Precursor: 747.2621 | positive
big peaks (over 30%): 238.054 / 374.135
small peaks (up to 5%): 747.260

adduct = [2M+H]+
neutral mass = 373.1272
formula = C16H21F2N3O3S
precursor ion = C32H43F4N6O6S2+
instrument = Bruker timsTOF Pro 2
collision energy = stepped 20/40/60 eV
ccs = 256.9
